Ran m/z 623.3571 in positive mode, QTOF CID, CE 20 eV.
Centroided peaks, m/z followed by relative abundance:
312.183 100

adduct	[2M+H]+
formula	C17H21N5O
fragments	312.183 C17H22N5O+
